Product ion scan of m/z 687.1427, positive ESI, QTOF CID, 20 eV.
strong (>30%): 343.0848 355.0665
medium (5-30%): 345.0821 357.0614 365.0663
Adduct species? [2M+Na]+. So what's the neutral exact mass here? 332.0766. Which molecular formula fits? C15H16N4OS2. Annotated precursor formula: C30H32N8NaO2S4+.
